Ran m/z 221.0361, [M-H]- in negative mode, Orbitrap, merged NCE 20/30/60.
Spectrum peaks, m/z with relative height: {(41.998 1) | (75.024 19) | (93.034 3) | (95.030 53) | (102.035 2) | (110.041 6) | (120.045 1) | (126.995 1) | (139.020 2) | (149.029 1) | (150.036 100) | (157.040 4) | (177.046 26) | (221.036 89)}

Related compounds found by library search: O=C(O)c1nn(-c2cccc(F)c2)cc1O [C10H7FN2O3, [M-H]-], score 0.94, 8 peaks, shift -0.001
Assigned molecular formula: C10H7FN2O3
Annotate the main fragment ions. 177.046 C9H6FN2O-; 95.030 C6H4F-; 75.024 C6H3-
What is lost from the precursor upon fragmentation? CO2 (carbon dioxide) to 177.046
Proposed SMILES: O=C(O)c1nn(-c2ccccc2F)cc1O
